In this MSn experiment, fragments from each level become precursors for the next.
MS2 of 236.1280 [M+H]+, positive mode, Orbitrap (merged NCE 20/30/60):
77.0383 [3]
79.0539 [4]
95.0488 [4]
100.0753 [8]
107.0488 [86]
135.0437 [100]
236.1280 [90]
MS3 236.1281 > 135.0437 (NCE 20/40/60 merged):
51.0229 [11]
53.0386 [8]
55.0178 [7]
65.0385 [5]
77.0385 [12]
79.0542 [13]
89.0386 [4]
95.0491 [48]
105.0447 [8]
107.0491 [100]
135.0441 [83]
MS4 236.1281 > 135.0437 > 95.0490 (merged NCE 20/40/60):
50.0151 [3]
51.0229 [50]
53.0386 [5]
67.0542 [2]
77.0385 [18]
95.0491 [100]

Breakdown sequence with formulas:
C13H18NO3+ -(C5H11NO)-> C8H7O2+ -(C2O)-> C6H7O+
Predicted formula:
C13H17NO3
What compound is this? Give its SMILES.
CC1CN(Cc2ccc(C(=O)O)cc2)CCO1
